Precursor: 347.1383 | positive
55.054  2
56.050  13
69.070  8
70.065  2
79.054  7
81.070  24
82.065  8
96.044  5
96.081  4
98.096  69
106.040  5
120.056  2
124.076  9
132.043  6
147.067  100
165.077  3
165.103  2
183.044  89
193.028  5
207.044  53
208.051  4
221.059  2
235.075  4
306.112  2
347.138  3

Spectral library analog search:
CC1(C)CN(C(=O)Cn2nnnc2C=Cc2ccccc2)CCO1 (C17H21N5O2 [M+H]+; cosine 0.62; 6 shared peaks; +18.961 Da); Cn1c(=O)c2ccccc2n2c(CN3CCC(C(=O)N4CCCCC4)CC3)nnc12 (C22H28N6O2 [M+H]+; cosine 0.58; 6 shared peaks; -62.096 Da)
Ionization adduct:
[M+H]+
What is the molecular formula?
C16H19ClN6O
Major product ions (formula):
183.044 C7H8ClN4+, 147.067 C7H7N4+, 98.096 C6H12N+
Give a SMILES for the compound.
CC1CCN(C(=O)CC#N)CC1N(C)c1nc(Cl)nc2[nH]ccc12
Which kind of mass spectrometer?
Orbitrap ID-X
CE:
NCE 60%
